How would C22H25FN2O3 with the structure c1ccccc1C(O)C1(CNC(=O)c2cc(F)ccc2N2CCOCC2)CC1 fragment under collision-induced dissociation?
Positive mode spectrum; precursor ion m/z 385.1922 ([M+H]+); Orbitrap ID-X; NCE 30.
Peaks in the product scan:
{"moz": [208.077, 162.071, 143.085, 367.181, 178.066, 73.028, 190.066, 123.024], "intensity": [100, 23, 15, 9, 5, 3, 3, 2], "annotation": ["C11H11FNO2+", "C10H9FN+", "C11H11+", "C22H24FN2O2+", "C10H9FNO+", "", "C11H9FNO+", "C7H4FO+"]}
